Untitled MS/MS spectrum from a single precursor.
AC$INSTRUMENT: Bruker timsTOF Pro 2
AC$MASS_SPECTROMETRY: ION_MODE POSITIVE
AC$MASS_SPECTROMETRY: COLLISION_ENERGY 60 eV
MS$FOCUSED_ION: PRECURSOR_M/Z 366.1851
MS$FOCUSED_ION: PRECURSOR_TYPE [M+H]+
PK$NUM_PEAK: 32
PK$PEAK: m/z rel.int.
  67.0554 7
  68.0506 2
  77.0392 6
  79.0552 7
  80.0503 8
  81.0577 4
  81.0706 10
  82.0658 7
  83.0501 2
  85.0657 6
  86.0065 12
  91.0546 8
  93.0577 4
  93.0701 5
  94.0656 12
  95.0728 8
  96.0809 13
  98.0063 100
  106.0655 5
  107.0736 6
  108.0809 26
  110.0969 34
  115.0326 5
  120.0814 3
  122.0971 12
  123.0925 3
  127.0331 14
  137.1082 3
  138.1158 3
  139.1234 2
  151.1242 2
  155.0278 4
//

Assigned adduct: [M+H]+. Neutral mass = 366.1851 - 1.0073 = 365.1778 Da.
Neutral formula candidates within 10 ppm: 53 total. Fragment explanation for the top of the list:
C11H27N9OS2 -0.5 ppm, 98%
C18H27N3O3S +1.4 ppm, 98%
C15H28FN3O4S -1.7 ppm, 98%
C13H28ClN7OS +3.7 ppm, 98%
C12H28N7O2PS +4.2 ppm, 98%
Same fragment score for C18H27N3O3S and C11H27N9OS2; reported formula C18H27N3O3S (error +1.4 ppm, RDBE 7).
Interpretation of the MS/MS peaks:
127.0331 C5H7N2S+, loss of C13H21NO3
110.0969 C7H12N+, loss of C11H16N2O3S
108.0809 C7H10N+, loss of C11H18N2O3S
98.0063 C4H4NS+, loss of C14H24N2O3
96.0809 C6H10N+, loss of C12H18N2O3S
Compound: N-{6-azaspiro[2.5]octan-1-yl}-2-(oxan-4-yloxy)-N-[(1,3-thiazol-2-yl)methyl]acetamide. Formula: C18H27N3O3S. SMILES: O=C(COC1CCOCC1)N(Cc1nccs1)C1CC12CCNCC2.
